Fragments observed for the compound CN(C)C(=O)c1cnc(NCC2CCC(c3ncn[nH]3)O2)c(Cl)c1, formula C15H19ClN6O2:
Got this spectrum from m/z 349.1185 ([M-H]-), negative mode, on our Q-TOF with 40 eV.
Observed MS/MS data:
• 94.041/3
• 107.048/3
• 108.057/100
• 162.067/17
• 198.044/46
• 224.060/8
Ion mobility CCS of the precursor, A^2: 186.1
